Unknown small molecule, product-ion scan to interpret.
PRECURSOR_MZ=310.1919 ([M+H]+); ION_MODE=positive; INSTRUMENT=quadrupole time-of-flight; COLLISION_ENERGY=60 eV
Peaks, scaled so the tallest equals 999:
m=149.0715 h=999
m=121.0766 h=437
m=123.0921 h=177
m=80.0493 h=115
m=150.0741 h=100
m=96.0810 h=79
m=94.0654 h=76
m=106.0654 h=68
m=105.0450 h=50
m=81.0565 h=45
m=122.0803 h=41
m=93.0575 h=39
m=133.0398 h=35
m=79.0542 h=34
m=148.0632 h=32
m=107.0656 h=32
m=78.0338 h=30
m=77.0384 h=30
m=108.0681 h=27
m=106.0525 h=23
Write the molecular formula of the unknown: C19H23N3O. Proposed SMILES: Cc1ccc(NC(=O)NCC2(C)Cc3ccccc3C2)c(C)n1.
